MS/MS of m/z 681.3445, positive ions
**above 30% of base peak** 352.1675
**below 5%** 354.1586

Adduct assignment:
[2M+Na]+
Exact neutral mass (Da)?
329.1773
Formula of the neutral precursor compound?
C15H27N3O3S
What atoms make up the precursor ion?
C30H54N6NaO6S2+
How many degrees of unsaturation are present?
4
Instrument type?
Bruker timsTOF Pro 2
Energy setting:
40 eV
CCS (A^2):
263.8
